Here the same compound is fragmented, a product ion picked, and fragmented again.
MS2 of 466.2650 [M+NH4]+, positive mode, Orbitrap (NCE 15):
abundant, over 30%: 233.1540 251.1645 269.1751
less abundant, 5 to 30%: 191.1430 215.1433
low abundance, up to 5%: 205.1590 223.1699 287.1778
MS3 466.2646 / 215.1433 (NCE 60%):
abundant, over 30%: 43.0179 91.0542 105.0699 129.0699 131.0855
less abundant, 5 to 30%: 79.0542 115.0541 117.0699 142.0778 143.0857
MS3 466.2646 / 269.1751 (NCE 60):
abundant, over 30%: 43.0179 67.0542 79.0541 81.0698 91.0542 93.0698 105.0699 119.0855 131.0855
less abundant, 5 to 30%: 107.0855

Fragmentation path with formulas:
C21H40NO10+, minus C6H21NO9 gives C15H19O+
C21H40NO10+, minus C6H15NO6 gives C15H25O4+
formula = C21H36O10
class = Terpene glycosides
np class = Terpenoids; Sesquiterpenoids
smiles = CC(C)(OC1OC(CO)C(O)C(O)C1O)C1CCC(O)(CO)C2CC(=O)C(C)(O)C2C1
name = Atractyloside A
main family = Asteraceae
